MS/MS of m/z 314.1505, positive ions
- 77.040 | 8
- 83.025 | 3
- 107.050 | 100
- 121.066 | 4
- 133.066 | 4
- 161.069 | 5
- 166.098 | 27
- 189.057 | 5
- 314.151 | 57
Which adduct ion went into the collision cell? [M+H]+
Monoisotopic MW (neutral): 313.1426
Formula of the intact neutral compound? C17H19N3O3
Q: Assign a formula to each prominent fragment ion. 166.098 C8H12N3O+; 161.069 C9H9N2O+; 121.066 C8H9O+; 107.050 C7H7O+; 77.040 C6H5+
Do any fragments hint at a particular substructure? 107.050 = hydroxybenzyl; 77.040 = phenyl
Structure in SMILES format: CC(C)(C)c1nc(-c2noc(CCc3ccc(O)cc3)n2)co1
Compound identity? 4-{2-[3-(2-tert-butyl-1,3-oxazol-4-yl)-1,2,4-oxadiazol-5-yl]ethyl}phenol
Instrument: Bruker timsTOF Pro 2
Energy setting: 20/40/60 eV combined
Collision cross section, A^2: 174.9
